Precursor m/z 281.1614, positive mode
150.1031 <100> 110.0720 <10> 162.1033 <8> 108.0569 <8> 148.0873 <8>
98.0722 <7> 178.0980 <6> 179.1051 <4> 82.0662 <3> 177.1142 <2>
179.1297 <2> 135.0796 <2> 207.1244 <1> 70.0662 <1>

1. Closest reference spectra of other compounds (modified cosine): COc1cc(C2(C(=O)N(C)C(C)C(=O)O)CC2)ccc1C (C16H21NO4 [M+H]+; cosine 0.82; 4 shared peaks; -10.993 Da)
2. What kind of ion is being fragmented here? [M+H]+
3. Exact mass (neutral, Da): 280.1535
4. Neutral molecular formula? C13H20N4O3
5. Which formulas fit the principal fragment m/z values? 162.1033 C9H12N3+, 150.1031 C8H12N3+, 148.0873 C8H10N3+, 110.0720 C5H8N3+, 108.0569 C5H6N3+
6. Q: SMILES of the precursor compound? O=C1C(NC(=O)COCC)CCCN1c1ccn(C)n1
7. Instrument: Bruker timsTOF Pro 2
8. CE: 40 eV
9. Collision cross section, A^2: 166.8
